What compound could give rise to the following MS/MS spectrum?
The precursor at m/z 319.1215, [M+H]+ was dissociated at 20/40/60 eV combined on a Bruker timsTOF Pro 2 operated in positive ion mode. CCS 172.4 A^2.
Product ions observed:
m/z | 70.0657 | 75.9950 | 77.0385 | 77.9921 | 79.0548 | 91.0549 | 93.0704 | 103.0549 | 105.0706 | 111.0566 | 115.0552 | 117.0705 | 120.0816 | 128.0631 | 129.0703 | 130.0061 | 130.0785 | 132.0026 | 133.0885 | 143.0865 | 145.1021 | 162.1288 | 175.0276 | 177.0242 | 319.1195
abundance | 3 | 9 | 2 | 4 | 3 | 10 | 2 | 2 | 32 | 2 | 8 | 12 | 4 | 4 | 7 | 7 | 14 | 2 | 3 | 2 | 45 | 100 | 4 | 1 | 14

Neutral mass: 318.1135. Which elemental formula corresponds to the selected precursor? C17H20ClN2O2+. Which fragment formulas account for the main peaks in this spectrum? 162.1288 C11H16N+; 145.1021 C11H13+; 105.0706 C8H9+. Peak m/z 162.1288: C11H16N+. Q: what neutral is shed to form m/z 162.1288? C6H4ClNO2. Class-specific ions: 91.0549 = benzyl/tropylium. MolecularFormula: C17H19ClN2O2. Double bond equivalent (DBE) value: 9. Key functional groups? amide; benzene ring; aryl chloride. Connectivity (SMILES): Cc1ccccc1C(NC(=O)Cc1c(C)noc1Cl)C1CC1.
